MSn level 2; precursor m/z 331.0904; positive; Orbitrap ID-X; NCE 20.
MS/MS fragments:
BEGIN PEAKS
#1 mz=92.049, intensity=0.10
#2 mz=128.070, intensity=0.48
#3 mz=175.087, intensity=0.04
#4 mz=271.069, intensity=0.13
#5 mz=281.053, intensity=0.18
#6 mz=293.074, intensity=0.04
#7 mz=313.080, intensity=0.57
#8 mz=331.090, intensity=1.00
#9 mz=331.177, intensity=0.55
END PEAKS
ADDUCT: [M+H]+
FORMULA: C14H13F3N2O4
FRAGMENTS: 313.080 C14H12F3N2O3+, 293.074 C14H11F2N2O3+, 281.053 C13H8F3N2O2+, 271.069 C12H10F3N2O2+, 175.087 C10H11N2O+
